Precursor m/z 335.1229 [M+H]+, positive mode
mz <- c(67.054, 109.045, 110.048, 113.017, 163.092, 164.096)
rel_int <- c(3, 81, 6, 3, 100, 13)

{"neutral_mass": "334.1151", "candidate_formulas": "C13H22ClF3O4 (-0.7 ppm), C17H19FN2O2S (+1.5 ppm), C16H18N2O6 (-2.6 ppm); 73 CHNOPSFCl formulas within 10 ppm", "formula": "C17H19FN2O2S", "fragments": "163.092 C11H12F+, 113.017 C4H5N2S+, 109.045 C7H6F+", "groups": "amide; methoxy; benzene ring; thiazole; aryl fluoride", "smiles": "COCc1csc(NC(=O)C2(c3ccc(F)cc3)CCCC2)n1", "instrument": "Bruker timsTOF Pro 2", "collision_energy": "40 eV", "ccs": "178.2"}
